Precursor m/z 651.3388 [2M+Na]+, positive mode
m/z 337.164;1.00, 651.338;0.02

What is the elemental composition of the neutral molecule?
C17H22N4O2
IHD?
9
Instrument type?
Bruker timsTOF Pro 2
Energy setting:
20 eV
Collision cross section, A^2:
256.9
